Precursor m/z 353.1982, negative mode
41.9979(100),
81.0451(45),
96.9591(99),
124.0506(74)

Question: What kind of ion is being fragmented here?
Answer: [M-H]-
Question: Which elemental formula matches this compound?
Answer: C20H26N4O2
Question: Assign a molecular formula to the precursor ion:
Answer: C20H25N4O2-
Question: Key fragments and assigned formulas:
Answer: 41.9979 CNO-
Question: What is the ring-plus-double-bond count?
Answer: 10
Question: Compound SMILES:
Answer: Cc1cc(C(=O)N2CCC(O)(c3ccccc3)C(N3CCCC3)C2)n[nH]1
Question: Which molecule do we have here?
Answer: 1-(3-METHYL-1H-PYRAZOLE-5-CARBONYL)-4-PHENYL-3-(PYRROLIDIN-1-YL)PIPERIDIN-4-OL
Question: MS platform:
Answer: Orbitrap ID-X
Question: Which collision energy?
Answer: 60% (normalized)
